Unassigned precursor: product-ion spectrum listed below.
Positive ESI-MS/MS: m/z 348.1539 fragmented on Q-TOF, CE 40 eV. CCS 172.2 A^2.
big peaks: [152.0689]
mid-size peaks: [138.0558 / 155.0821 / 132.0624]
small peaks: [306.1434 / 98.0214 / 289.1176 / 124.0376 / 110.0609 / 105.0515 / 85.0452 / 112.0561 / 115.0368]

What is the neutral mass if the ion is [M+H]+? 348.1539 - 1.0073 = 347.1466 Da.
10 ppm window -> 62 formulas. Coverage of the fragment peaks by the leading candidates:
C10H18FN9O4 +0.1 ppm, 100%
C8H20F3N9OS +0.8 ppm, 100%
C15H20F3N3O3 +2.7 ppm, 100%
C11H19F2N9S +4.0 ppm, 100%
Equal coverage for C15H20F3N3O3 and C10H18FN9O4 in the MS/MS; the formula we report is C15H20F3N3O3 (+2.7 ppm, RDBE 6).
Fragment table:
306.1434 C13H19F3N3O2+, loss of ketene (C2H2O)
155.0821 C7H11N2O2+, loss of C8H10F3NO
152.0689 C6H9F3N+, loss of C9H12N2O3
132.0624 C6H8F2N+, loss of C9H13FN2O3
98.0214 C2H3F3N+, loss of C13H18N2O3
These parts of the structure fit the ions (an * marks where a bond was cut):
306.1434 *N1CC(NC(=O)c2coc(CCC)n2)CCC1C(F)(F)F
155.0821 *NC(=O)c1coc(CCC)n1
152.0689 *C1CCC(C(F)(F)F)N(*)C1
These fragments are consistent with N-[1-acetyl-6-(trifluoromethyl)piperidin-3-yl]-2-propyl-1,3-oxazole-4-carboxamide, C15H20F3N3O3 (CCCc1nc(C(=O)NC2CCC(C(F)(F)F)N(C(C)=O)C2)co1).
Other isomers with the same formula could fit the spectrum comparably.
